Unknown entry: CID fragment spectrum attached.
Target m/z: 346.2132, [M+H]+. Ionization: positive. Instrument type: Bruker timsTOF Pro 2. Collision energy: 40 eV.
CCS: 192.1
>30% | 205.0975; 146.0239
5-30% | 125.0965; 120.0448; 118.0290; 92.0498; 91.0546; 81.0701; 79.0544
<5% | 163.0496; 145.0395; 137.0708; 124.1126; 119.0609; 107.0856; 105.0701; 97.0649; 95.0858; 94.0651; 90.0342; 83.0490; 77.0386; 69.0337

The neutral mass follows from [M+H]+ as 346.2132 - 1.0073 = 345.2059 Da.
Formula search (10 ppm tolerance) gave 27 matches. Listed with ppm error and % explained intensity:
C12H27N9OS 0.0 ppm, 94%
C14H30F3N3OS -0.7 ppm, 59%
C19H27N3O3 +2.0 ppm, 100%
C14H28ClN7O +4.5 ppm, 91%
Taking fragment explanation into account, C19H27N3O3 ranks highest (+2.0 ppm; RDBE 8).
Peak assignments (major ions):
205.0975 C11H13N2O2+, loss of C8H15NO
146.0239 C8H4NO2+, loss of C11H24N2O
125.0965 C8H13O+, loss of C11H15N3O2
81.0701 C6H9+, loss of C13H19N3O3
79.0544 C6H7+, loss of C13H21N3O3
Putative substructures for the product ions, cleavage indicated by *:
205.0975 *C(=O)c1cccc(NC(=O)NC(C)C)c1
146.0239 *C(=O)Nc1cccc(C(*)=O)c1
125.0965 *C1(C)CCOC1C1CC1
79.0544 *c1cccc(*)c1
Taken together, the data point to CC(C)NC(=O)Nc1cccc(C(=O)NC2(C)CCOC2C2CC2)c1 (C19H27N3O3).
